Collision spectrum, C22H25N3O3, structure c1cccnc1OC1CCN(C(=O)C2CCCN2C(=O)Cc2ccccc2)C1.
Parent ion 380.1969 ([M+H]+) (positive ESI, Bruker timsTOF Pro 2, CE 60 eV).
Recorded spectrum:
[mz:70.066, height:88, assignment:C4H8N+; mz:91.055, height:100, assignment:C7H7+; mz:96.045, height:5, assignment:C5H6NO+; mz:216.103, height:7, assignment:C13H14NO2+]
CCS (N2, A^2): 182.1
